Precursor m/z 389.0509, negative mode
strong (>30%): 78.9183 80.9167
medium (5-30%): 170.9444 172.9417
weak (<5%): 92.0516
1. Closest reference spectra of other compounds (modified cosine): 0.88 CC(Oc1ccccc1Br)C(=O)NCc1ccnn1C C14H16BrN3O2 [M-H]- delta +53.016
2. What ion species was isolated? [M-H]-
3. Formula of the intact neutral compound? C18H19BrN2O3
4. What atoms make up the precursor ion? C18H18BrN2O3-
5. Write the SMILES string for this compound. O=C(O)c1cccnc1CN1CCC(Oc2cccc(Br)c2)CC1
6. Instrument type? Bruker timsTOF Pro 2
7. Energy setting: 60 eV
8. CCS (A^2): 192.4
